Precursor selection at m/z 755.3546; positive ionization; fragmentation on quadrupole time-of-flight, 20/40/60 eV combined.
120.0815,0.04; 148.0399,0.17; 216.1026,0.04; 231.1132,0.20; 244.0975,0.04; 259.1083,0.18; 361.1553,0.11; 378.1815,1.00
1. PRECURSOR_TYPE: [2M+H]+
2. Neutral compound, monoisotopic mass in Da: 377.1739
3. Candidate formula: C22H23N3O3
4. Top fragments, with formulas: 378.1815 C22H24N3O3+; 361.1553 C22H21N2O3+; 259.1083 C14H15N2O3+; 231.1132 C13H15N2O2+; 148.0399 C8H6NO2+
5. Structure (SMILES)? NC(=O)c1cccc(C(=O)N2CCC(C(=O)N3CCc4ccccc43)CC2)c1
6. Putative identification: 3-[4-(2,3-dihydro-1H-indole-1-carbonyl)piperidine-1-carbonyl]benzamide
